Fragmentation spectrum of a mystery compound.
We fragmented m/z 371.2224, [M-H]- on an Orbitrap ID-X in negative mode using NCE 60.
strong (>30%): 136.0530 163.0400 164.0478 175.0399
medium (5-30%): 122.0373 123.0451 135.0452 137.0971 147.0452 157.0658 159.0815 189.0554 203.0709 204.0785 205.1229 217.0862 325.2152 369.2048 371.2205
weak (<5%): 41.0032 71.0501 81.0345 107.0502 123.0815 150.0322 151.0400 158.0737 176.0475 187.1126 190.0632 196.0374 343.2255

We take [M-H]-, so the intact neutral weighs 371.2224 + 1.0073 = 372.2297 Da.
Candidate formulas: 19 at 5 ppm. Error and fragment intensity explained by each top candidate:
C21H34F2OS -0.4 ppm, 69%
C23H32O4 -1.0 ppm, 94%
C17H33N4O3P +1.7 ppm, 71%
C16H29FN6O3 +3.1 ppm, 73%
C14H31F3N6S +3.7 ppm, 62%
Record: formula C23H32O4; mass accuracy -1.0 ppm; RDBE 8; chosen by fragment support.
Fragment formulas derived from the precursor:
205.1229 C13H17O2-, loss of C10H14O2
204.0785 C12H12O3-, loss of C11H19O
203.0709 C12H11O3-, loss of C11H20O
164.0478 C9H8O3-, loss of C14H23O
163.0400 C9H7O3-, loss of C14H24O
147.0452 C9H7O2-, loss of C14H24O2
136.0530 C8H8O2-, loss of C15H23O2
135.0452 C8H7O2-, loss of C15H24O2
123.0451 C7H7O2-, loss of C16H24O2
Substructures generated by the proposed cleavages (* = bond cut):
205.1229 *CCC(C)=CCc1c(O)cc(C)c(*)c1O
204.0785 *C(C)=CCc1c(O)cc(C)c(C=O)c1O
203.0709 *C(C)=CCc1c(O)cc(C)c(C=O)c1O
164.0478 *Cc1c(O)cc(C)c(C=O)c1O
Answer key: LL-Z1272.Episilon (C23H32O4); SMILES Cc1cc(O)c(CC=C(C)CCC2(C)C(C)CCC(=O)C2C)c(O)c1C=O
Be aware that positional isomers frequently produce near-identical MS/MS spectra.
